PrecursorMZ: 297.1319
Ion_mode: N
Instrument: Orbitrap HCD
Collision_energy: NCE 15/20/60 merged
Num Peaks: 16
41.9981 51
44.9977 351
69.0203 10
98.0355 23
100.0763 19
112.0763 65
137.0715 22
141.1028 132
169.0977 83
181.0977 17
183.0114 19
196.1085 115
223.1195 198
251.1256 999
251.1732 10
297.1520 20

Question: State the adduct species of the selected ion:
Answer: [M+HCOO]-
Question: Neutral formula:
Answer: C10H16N6O2
Question: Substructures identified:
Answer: amide; lactam; piperazine
Question: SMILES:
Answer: CC(C)C1C(=O)NCCN1C(=O)Cn1cnnn1
